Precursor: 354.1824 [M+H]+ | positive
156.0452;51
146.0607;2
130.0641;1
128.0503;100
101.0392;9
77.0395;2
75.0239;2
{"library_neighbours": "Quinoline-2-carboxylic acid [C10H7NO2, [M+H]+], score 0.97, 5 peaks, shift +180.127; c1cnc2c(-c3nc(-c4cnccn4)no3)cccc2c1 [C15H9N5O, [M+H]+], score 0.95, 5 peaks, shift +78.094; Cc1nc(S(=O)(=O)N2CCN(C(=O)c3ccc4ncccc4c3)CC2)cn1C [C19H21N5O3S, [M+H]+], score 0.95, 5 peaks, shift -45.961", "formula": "C20H23N3O3", "precursor_ion": "C20H24N3O3+", "smiles": "COC1CC(C(=O)N2CCCC2)N(C(=O)c2cccc3ccncc23)C1", "name": "8-[(2S,4S)-4-methoxy-2-(pyrrolidine-1-carbonyl)pyrrolidine-1-carbonyl]isoquinoline", "instrument": "Bruker timsTOF Pro 2", "collision_energy": "60 eV", "ccs": "184.8"}
